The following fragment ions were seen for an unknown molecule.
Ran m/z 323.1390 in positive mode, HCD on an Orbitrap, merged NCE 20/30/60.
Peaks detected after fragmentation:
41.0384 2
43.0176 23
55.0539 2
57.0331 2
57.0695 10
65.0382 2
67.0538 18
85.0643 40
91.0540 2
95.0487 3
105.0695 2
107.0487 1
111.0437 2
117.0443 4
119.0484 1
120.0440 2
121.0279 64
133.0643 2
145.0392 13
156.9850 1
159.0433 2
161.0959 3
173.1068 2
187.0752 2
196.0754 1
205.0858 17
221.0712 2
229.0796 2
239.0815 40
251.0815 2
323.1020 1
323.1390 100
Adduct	[M+H]+
Precursor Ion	C19H19N2O3+
Fragments	239.0815 C14H11N2O2+; 121.0279 C7H5O2+; 85.0643 C5H9O+
Formula	C19H18N2O3
Smiles	N#Cc1ccccc1NC(=O)c1ccc(OCC2CCCO2)cc1
